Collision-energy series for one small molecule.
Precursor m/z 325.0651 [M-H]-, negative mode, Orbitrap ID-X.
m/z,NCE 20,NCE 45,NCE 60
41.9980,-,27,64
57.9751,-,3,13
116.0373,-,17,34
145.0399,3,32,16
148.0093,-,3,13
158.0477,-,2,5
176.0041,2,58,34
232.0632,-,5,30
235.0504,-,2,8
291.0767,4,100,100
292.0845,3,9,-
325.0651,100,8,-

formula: C17H14N2O3S
smiles: COC(=O)c1ccc(CSc2nc(=O)c3ccccc3[nH]2)cc1
